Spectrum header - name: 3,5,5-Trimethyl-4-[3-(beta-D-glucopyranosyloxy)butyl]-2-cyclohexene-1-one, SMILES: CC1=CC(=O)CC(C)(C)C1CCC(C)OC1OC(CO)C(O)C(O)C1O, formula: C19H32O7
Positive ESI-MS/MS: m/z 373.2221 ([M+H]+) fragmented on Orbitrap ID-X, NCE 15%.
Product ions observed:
109.1012 9 C8H13+; 119.0857 11 C9H11+; 135.1170 21 C10H15+; 175.1486 15 C13H19+; 193.1590 49 C13H21O+; 211.1697 100 C13H23O2+
